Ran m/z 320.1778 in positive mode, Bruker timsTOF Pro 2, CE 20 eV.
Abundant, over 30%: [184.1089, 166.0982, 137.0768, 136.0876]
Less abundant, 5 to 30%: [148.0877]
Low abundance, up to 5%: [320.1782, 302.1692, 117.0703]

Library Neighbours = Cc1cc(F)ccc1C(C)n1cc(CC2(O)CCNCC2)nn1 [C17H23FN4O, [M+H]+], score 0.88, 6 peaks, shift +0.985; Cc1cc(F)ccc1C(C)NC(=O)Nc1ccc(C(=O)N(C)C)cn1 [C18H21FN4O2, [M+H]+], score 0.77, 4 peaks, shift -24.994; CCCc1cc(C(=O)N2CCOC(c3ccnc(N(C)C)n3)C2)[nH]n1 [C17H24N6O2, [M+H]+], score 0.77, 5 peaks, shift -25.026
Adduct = [M+H]+
Candidate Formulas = C17H22FN3O2 (+2.9 ppm), C12H25N5O3S (+8.5 ppm), C15H30NO2PS (-9.3 ppm); 24 CHNOPSFCl formulas within 10 ppm
Formula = C17H22FN3O2
Smiles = Cc1cc(F)ccc1C(C)n1cc(CC2(O)CCOCC2)nn1
Name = 4-({1-[(1S)-1-(4-fluoro-2-methylphenyl)ethyl]-1H-1,2,3-triazol-4-yl}methyl)oxan-4-ol
